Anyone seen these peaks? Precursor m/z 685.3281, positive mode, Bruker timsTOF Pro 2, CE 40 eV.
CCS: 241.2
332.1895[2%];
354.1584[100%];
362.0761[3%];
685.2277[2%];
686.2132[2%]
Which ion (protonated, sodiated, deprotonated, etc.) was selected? [2M+Na]+. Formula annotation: C18H22FN3O2. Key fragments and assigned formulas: 354.1584 C18H22FN3NaO2+.
